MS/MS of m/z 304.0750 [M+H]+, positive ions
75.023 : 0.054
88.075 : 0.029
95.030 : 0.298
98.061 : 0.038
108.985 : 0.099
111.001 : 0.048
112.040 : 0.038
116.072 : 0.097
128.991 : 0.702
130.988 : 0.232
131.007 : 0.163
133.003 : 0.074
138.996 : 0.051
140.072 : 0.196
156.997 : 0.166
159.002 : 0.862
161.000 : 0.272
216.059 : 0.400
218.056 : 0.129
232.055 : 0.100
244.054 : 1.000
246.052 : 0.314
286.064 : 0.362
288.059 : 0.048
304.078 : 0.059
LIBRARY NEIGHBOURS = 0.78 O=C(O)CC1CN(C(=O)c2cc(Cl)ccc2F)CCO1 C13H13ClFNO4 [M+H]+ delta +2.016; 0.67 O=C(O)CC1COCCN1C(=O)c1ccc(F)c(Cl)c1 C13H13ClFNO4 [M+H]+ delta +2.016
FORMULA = C13H15ClFNO4
FRAGMENTS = 244.054 C11H12ClFNO2+; 159.002 C7H5ClFO+; 128.991 C6H3ClF+
RDBE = 6
SMILES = CCN(CCC(=O)O)C(=O)COc1ccc(F)c(Cl)c1
INSTRUMENT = Bruker timsTOF Pro 2
COLLISION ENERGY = 20/40/60 eV combined
CCS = 168.4
